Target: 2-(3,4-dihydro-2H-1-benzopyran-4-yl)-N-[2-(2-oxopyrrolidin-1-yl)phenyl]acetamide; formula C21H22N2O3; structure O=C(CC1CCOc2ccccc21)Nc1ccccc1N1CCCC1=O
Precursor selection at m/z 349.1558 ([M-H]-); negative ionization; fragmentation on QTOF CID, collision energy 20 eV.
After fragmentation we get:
strong (>30%): 349.1558 [C21H21N2O3-] 175.0875 [C10H11N2O-] 157.0774 [C10H9N2-]
medium (5-30%): 173.0608 [C11H9O2-] 147.0815 [C10H11O-]
Ion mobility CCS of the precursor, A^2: 188.1
